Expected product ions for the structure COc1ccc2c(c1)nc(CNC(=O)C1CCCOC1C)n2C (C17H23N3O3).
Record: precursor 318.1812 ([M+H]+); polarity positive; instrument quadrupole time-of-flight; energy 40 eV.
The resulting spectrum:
192.1135 4
175.0873 100
160.0636 6
132.0682 4
99.0806 5
